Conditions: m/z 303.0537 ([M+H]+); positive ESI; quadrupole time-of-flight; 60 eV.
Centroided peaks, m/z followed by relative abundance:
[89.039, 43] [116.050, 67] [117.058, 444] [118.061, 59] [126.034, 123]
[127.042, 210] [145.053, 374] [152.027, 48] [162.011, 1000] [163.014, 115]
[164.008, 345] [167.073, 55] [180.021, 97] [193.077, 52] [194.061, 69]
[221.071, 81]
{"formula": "C15H11ClN2O3", "fragments": "162.011 C9H5ClN+, 127.042 C9H5N+, 117.058 C8H7N+", "smiles": "O=C(O)c1ccc(C(=O)N2CCc3ccc(Cl)cc32)cn1", "name": "5-(6-chloro-2,3-dihydro-1H-indole-1-carbonyl)pyridine-2-carboxylic acid"}
